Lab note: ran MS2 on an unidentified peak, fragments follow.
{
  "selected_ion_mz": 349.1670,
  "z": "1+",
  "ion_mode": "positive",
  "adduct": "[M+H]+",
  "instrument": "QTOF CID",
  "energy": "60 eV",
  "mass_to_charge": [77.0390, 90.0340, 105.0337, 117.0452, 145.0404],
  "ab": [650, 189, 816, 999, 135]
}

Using [M+H]+, the arithmetic 349.1670 - 1.0073 gives 348.1597 Da for M.
Searched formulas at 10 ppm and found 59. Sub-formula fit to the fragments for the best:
C17H21FN4O3 -0.1 ppm, 100%
C13H20N10S +1.2 ppm, 100%
C18H25N2O3P -1.6 ppm, 100%
C20H20N4O2 +3.2 ppm, 100%
C15H21ClN8 +5.6 ppm, 100%
Coverage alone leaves C20H20N4O2 and C13H20N10S tied. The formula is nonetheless C20H20N4O2 (+3.2 ppm, RDBE 13).
What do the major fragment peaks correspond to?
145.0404 C8H5N2O+, loss of C12H16N2O
117.0452 C7H5N2+, loss of C13H16N2O2
105.0337 C7H5O+, loss of C13H16N4O; benzoyl
90.0340 C6H4N+, loss of C14H17N3O2
77.0390 C6H5+, loss of C14H16N4O2; phenyl
Suggested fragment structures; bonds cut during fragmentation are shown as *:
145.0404 *C(=O)c1cc2cccn2cn1
117.0452 *c1cc2cccn2cn1
105.0337 *C(=O)c1ccccc1
77.0390 *c1ccccc1
Assigned: N-(1-benzoylpiperidin-4-yl)pyrrolo[1,2-c]pyrimidine-3-carboxamide / C20H20N4O2 / O=C(NC1CCN(C(=O)c2ccccc2)CC1)c1cc2cccn2cn1
